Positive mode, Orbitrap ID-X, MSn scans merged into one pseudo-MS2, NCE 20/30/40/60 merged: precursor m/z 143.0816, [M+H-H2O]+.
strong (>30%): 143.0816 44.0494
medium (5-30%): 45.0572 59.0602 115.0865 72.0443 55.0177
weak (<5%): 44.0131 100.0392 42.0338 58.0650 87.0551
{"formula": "C6H12N2O3", "class": "Lipids and lipid-like molecules > Fatty Acyls > Fatty acids and conjugates", "groups": "carboxylic acid; amide", "name": "Daminozide", "smiles": "CN(C)NC(=O)CCC(=O)O"}
